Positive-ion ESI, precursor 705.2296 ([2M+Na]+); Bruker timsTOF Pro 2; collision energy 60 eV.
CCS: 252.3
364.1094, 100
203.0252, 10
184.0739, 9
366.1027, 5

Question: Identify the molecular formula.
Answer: C18H19N3O2S
Question: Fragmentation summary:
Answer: 203.0252 C8H8N2NaOS+, 184.0739 C10H11NNaO+
Question: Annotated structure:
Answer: CN(Cc1cc2ccccc2o1)C(=O)NC(c1nccs1)C1CC1
